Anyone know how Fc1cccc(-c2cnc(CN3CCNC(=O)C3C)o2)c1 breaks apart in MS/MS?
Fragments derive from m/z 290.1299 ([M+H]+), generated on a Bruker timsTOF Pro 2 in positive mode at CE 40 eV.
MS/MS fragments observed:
m/e	I(rel)	annotation
121.0451	100
99.0919	33	C5H11N2+
176.0510	15	C10H7FNO+
101.0388	7
127.0867	7	C6H11N2O+
123.0247	5
70.0651	4	C4H8N+
164.0506	3	C9H7FNO+
